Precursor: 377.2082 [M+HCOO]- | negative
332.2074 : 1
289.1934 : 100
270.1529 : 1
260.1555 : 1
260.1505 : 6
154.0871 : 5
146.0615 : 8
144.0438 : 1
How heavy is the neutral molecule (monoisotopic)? 332.2100. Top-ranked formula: C19H28N2O3. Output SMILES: CCOc1ccc(C2CC2NC(=O)C(NC(C)=O)C(C)(C)C)cc1. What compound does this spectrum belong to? (2S)-2-acetamido-N-[(1R,2S)-2-(4-ethoxyphenyl)cyclopropyl]-3,3-dimethylbutanamide. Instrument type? Bruker timsTOF Pro 2. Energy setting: 40 eV. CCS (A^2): 202.0.
